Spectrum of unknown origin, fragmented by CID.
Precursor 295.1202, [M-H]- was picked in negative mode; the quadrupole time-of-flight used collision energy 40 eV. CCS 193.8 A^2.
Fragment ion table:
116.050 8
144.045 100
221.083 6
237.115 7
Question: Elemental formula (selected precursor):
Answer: C16H15N4O2-
Question: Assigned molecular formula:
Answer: C16H16N4O2
Question: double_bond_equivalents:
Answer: 11
Question: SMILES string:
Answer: Cc1cc(NC(=O)COc2cnc3ccccc3c2)n(C)n1
